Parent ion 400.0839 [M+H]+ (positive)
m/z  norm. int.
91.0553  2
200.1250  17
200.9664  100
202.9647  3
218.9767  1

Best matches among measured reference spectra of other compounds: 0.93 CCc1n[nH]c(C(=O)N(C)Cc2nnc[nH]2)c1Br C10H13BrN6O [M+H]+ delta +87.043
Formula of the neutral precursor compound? C17H20BrF2N3O
Rings/DBs: 8
SMILES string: CCc1n[nH]c(C(=O)N(C)C(CCc2ccccc2)C(F)F)c1Br
MS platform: Bruker timsTOF Pro 2
Collision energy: 40 eV
CCS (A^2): 174.7
